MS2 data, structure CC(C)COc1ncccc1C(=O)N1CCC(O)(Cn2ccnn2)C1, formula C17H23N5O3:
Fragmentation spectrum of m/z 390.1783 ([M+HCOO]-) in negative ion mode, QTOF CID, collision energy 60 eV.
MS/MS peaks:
# 5-30%
68.025, 94.029, 145.040, 187.049, 187.053
# 30-100%
103.029, 133.041, 159.054
